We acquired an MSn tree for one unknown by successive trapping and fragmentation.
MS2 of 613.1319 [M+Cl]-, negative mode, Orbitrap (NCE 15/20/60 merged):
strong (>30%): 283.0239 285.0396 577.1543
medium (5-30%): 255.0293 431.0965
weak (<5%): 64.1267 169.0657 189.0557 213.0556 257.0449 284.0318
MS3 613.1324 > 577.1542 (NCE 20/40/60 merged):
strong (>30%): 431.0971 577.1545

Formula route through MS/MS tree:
C27H30ClO14- -(ClH)-> C27H29O14-
FORMULA	C27H30O14
CLASS	Flavonoids / Flavonoid glycosides
SMILES	c1(O)cc(OC2OC(C)C(O)C(O)C2O)cc2oc(-c3ccc(O)cc3)c(OC3OC(C)C(O)C(O)C3O)c(=O)c12
NAME	Kaempferitrin
REPORTED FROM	Arabidopsis thaliana, Chenopodiastrum murale, Justicia spicigera, Humulus lupulus and 33 more
